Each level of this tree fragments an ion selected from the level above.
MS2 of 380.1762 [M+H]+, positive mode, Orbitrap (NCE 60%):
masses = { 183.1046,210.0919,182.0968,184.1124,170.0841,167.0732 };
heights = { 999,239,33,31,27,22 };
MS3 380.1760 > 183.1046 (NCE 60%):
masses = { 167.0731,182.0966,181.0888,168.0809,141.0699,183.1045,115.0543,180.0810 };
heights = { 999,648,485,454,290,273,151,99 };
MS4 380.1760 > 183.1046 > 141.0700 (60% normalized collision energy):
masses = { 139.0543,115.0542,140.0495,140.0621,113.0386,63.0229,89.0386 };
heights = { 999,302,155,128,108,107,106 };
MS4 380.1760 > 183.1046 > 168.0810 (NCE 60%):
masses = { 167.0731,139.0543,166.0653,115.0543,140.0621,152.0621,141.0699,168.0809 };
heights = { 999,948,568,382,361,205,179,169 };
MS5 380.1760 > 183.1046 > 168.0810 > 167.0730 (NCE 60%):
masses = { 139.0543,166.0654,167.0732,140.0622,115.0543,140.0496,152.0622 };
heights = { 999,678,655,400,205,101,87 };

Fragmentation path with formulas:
C25H22N3O+ -(C12H9N2O)-> C13H13N+ -(C2H4N)-> C11H9+
C25H22N3O+ -(C12H9N2O)-> C13H13N+ -(CH3)-> C12H10N+ -(H)-> C12H9N+
{"formula": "C25H21N3O", "smiles": "Cc1cc(-c2ccc(CC(=O)Nc3ccc(-c4cccnc4)cc3)cc2)ccn1", "name": "Wnt-C59"}
